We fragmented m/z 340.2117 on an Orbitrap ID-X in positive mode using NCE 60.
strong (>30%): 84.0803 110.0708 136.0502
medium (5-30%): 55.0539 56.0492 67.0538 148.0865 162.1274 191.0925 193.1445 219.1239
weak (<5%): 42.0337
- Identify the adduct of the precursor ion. [M+H]+
- Elemental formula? C19H25N5O
- Translate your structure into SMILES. c1(C)cc(NC2CCN(C(=O)Nc3ccc(C)c(C)c3)CC2)ncn1
